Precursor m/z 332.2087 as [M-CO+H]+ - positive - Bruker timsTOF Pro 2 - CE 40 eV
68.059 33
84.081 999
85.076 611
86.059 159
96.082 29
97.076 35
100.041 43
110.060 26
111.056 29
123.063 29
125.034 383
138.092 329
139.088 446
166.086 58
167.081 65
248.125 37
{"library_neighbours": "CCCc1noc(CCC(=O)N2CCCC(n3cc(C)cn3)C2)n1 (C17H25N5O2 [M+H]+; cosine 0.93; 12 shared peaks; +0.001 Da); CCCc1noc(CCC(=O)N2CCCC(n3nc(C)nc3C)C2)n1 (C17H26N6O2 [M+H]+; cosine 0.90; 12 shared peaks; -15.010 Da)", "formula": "C18H25N5O3", "fragments": "139.088 C7H11N2O+; 138.092 C8H12NO+; 125.034 C5H5N2O2+; 85.076 C4H9N2+; 84.081 C5H10N+", "groups": "amide, lactam, pyrrolidine, pyrazole", "smiles": "N(C(=O)c1ccn(C)n1)C1(C2CCCN2C(=O)CC2CCC(=O)N2)CC1"}
